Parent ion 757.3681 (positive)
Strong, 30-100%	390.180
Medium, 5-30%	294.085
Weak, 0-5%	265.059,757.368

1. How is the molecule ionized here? [2M+Na]+
2. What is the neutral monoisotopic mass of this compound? 367.1896
3. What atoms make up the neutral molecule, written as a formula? C21H25N3O3
4. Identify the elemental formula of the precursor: C42H50N6NaO6+
5. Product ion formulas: 390.180 C21H25N3NaO3+, 294.085 C14H13N3NaO3+
6. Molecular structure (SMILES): CC1(C)CN(C(=O)Cn2c(=O)ccn(Cc3ccccc3)c2=O)C1C1CC1
7. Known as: 1-benzyl-3-[2-(2-cyclopropyl-3,3-dimethylazetidin-1-yl)-2-oxoethyl]-1,2,3,4-tetrahydropyrimidine-2,4-dione
8. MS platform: Bruker timsTOF Pro 2
9. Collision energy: stepped 20/40/60 eV
10. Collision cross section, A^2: 276.6
